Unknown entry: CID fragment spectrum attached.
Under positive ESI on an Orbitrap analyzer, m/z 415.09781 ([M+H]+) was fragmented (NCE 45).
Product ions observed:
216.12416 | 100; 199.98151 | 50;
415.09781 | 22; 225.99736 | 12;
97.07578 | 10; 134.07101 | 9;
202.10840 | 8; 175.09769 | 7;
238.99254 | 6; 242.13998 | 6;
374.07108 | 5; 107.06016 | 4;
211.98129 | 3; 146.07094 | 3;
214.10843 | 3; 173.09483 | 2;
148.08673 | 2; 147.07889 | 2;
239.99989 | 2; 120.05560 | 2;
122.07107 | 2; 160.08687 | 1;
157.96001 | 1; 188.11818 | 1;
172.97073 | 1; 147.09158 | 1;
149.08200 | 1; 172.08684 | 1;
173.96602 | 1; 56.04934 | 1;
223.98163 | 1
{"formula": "C17H19BrN8", "rdbe": "12", "name": "3-[4-(5-bromopyrimidin-2-yl)piperazin-1-yl]-6-(3,5-dimethyl-1H-pyrazol-1-yl)pyridazine", "smiles": "Cc1cc(C)n(-c2ccc(N3CCN(c4ncc(Br)cn4)CC3)nn2)n1"}
